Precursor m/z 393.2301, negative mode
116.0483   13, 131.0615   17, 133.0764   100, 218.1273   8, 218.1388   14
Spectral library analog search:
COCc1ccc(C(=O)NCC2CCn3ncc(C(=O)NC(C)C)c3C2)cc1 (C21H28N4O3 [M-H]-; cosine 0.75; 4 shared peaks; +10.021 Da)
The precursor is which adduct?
[M-H]-
Molecular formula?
C23H30N4O2
Annotate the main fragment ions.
218.1273 C12H16N3O-; 133.0764 C8H9N2-; 131.0615 C8H7N2-
What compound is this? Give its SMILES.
CC(C)NC(=O)c1cnn2c1CC(CNC(=O)c1ccc3c(c1)CCCC3)CC2
Instrument:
Bruker timsTOF Pro 2
CE:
60 eV
CCS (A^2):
199.9
